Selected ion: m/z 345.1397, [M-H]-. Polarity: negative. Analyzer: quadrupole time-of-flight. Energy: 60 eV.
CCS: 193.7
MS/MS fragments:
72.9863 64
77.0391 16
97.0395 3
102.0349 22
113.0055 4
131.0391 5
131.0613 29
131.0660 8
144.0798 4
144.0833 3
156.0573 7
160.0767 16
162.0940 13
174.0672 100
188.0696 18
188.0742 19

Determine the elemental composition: C17H22N4O2S. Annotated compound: N-({[5-(2-methylpropyl)-1,3,4-thiadiazol-2-yl]carbamoyl}(phenyl)methyl)propanamide. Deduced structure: CCC(=O)NC(C(=O)Nc1nnc(CC(C)C)s1)c1ccccc1.
